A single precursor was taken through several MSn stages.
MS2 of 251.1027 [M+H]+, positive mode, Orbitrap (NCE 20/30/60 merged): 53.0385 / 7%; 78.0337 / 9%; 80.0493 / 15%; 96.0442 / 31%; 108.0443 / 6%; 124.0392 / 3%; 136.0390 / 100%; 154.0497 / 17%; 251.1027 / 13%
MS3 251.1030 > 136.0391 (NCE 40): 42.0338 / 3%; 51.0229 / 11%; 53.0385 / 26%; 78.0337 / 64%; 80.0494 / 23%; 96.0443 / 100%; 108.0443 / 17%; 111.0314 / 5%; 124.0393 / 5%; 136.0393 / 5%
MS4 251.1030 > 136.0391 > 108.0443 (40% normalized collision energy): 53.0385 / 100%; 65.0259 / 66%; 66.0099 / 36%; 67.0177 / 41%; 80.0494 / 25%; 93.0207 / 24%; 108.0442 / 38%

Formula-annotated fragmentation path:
C12H15N2O4+ -(C5H9NO2)-> C7H6NO2+ -(CO)-> C6H6NO+
formula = C12H14N2O4
smiles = c1ccc(C(=O)N2CCC(C(=O)O)C2)c(OC)n1
